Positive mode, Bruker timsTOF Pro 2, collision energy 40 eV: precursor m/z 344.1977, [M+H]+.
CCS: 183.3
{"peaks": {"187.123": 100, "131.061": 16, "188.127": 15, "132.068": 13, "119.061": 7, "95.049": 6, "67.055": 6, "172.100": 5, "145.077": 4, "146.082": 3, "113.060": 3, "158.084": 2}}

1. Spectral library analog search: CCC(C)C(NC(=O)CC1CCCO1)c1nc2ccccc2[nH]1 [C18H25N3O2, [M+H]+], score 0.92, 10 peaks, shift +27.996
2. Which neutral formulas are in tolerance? C19H25N3O3 (+2.4 ppm), C14H26ClN7O (+4.9 ppm), C14H25F4N3O2 (+6.2 ppm); 39 CHNOPSFCl formulas within 10 ppm
3. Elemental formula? C19H25N3O3
4. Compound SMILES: CCC(C)C(NC(=O)C1CCC(C(=O)O)C1)c1nc2ccccc2[nH]1
5. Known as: rac-(1R,3S)-3-{[1-(1H-1,3-benzodiazol-2-yl)-2-methylbutyl]carbamoyl}cyclopentane-1-carboxylic acid
